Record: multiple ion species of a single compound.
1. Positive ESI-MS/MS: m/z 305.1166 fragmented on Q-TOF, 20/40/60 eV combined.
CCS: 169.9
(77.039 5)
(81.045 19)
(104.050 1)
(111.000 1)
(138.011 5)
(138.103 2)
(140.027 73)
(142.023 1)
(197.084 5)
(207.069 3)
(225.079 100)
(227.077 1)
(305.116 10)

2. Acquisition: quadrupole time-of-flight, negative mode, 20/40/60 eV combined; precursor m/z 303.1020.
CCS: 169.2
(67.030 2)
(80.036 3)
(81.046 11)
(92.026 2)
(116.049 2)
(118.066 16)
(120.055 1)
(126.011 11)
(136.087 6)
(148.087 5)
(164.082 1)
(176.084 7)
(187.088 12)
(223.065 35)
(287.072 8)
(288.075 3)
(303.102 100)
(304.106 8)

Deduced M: 304.1093 from 305.1166 as [M+H]+; 304.1093 from 303.1020 as [M-H]-.
What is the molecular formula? C15H17ClN4O. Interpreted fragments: from the [M+H]+ precursor, 225.079 C11H14ClN2O+; 197.084 C10H14ClN2+; 140.027 C7H7ClN+; 81.045 C4H5N2+; 77.039 C6H5+. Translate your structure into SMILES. CN(Cc1c[nH]cn1)C1CCN(c2ccccc2Cl)C1=O.
